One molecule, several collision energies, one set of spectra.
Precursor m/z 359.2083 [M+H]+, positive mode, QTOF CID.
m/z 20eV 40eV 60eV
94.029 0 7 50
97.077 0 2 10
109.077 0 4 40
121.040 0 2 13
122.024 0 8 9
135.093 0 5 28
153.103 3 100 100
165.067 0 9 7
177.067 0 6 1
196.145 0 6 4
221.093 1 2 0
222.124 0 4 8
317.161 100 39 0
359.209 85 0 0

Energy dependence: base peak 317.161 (C16H21N4O3+) at low CE -> 153.103 (C8H13N2O+) at high CE.
formula: C19H26N4O3
smiles: Cc1cc(C)n(CC2CN(C(=O)c3cccc(OC(C)C)n3)CCO2)n1
